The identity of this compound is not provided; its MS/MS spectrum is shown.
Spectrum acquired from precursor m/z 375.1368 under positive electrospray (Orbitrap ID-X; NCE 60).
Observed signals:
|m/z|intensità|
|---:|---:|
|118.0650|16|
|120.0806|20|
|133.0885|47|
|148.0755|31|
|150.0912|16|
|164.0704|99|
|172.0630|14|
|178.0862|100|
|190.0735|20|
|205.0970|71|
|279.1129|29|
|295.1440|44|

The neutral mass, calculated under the [M+H]+ assumption, is 375.1368 - 1.0073 = 374.1295 Da.
Formula: C19H22N2O4S, -1.3 ppm, RDBE 10 (one of 59 candidates at 5 ppm).
Candidate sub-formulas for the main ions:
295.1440 C18H19N2O2+, loss of CH4O2S
279.1129 C17H15N2O2+, loss of C2H8O2S
205.0970 C11H13N2O2+, loss of C8H10O2S
178.0862 C10H12NO2+, loss of C9H11NO2S
164.0704 C9H10NO2+, loss of C10H13NO2S
148.0755 C9H10NO+, loss of C10H13NO3S
133.0885 C9H11N+, loss of C10H12NO4S
Structural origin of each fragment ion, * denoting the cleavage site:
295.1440 *N1N=C(c2ccc(OC)c(OC)c2)CC1c1cccc(C)c1
205.0970 *C1CC(c2ccc(OC)c(OC)c2)=NN1*
178.0862 *CC(=N*)c1ccc(OC)c(OC)c1
164.0704 *N=C(*)c1ccc(OC)c(OC)c1
Candidate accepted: COc1ccc(C2=NN(S(C)(=O)=O)C(c3cccc(C)c3)C2)cc1OC, C19H22N2O4S.
